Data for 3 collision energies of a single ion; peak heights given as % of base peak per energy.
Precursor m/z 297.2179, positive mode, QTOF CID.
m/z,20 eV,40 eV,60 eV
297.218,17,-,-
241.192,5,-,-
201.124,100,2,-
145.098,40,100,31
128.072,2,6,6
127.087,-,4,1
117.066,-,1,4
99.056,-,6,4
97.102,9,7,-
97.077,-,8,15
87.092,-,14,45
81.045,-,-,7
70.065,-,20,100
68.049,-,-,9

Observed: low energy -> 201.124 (C9H17N2O3+) base peak; high energy -> 70.065 (C4H8N+) base peak.
Which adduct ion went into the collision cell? [M+H]+. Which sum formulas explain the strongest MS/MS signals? 201.124 C9H17N2O3+, 145.098 C6H13N2O2+, 97.077 C5H9N2+, 87.092 C4H11N2+, 70.065 C4H8N+. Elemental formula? C16H28N2O3. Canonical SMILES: C1(C)CCCC(OCC(=O)NC2CCN(C(=O)CC)C2)C1.
